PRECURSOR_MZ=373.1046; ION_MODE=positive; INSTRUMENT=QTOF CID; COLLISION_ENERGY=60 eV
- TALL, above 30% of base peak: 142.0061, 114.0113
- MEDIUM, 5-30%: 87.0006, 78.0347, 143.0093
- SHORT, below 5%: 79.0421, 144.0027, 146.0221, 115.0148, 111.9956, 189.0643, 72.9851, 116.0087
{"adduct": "[M+H]+", "formula": "C16H16ClF3N4O", "smiles": "C(F)(F)(F)c1ccc(N2CCN(C(=O)c3cc(Cl)cn3C)CC2)nc1"}
